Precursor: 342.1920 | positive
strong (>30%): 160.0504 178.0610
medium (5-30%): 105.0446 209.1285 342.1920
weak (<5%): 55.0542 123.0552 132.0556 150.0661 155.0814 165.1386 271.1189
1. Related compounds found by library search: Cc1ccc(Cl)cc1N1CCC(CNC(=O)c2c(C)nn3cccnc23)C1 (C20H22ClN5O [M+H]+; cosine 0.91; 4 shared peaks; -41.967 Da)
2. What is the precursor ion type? [M+H]+
3. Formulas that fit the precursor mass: C14H28FNO7 (-0.8 ppm), C18H23N5O2 (-1.3 ppm), C17H27NO6 (+2.6 ppm), C15H32FNO2S2 (-3.3 ppm), C13H26F3N5S (-4.0 ppm); 16 CHNOPSFCl formulas within 5 ppm
4. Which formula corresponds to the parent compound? C18H23N5O2
5. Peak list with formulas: 271.1189 C14H15N4O2+; 209.1285 C11H17N2O2+; 160.0504 C8H6N3O+; 132.0556 C7H6N3+; 105.0446 C6H5N2+
6. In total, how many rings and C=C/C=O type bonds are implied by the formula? 10
7. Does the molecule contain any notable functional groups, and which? amide, piperidine, pyrazole, pyrimidine
8. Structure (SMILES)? Cc1ccn2ncc(C(=O)N3CCCC(C(=O)NCC4CC4)C3)c2n1
9. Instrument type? Orbitrap ID-X
10. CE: merged NCE 20/30/60
